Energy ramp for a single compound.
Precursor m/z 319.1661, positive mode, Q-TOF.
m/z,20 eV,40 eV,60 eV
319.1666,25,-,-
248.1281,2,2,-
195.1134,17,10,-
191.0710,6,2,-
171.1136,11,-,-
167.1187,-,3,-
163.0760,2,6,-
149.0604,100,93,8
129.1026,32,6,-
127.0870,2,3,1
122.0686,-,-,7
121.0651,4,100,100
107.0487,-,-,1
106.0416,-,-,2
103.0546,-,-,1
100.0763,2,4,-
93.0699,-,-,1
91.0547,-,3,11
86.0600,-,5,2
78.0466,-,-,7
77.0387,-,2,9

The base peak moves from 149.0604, C9H9O2+, at the lowest energy to 121.0651, C8H9O+, at the highest.
1. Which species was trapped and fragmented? [M+H]+
2. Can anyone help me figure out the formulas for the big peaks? 195.1134 C10H15N2O2+, 171.1136 C8H15N2O2+, 149.0604 C9H9O2+, 129.1026 C6H13N2O+, 121.0651 C8H9O+, 91.0547 C7H7+
3. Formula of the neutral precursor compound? C17H22N2O4
4. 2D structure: COc1ccc2c(c1)OCC2CC(=O)N1CCN(C)C(=O)C1C
5. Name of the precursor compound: 4-[2-(6-methoxy-2,3-dihydro-1-benzofuran-3-yl)acetyl]-1,3-dimethylpiperazin-2-one
